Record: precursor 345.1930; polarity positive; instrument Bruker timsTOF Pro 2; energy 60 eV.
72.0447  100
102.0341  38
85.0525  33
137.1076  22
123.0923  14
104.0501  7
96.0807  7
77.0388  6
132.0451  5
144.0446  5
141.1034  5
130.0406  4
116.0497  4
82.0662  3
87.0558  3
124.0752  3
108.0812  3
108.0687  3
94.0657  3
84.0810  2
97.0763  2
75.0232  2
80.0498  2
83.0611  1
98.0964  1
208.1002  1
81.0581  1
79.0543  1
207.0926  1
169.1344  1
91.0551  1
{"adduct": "[M+H]+", "formula": "C18H24N4O3", "precursor_ion": "C18H25N4O3+", "fragments": "137.1076 C8H13N2+; 123.0923 C7H11N2+; 104.0501 C7H6N+; 102.0341 C7H4N+; 72.0447 C3H6NO+", "groups": "amide; nitrile; urea; benzene ring; piperazine", "smiles": "CN(C)C(=O)N1CCN(C(=O)COc2ccc(C#N)cc2)C(C)(C)C1"}
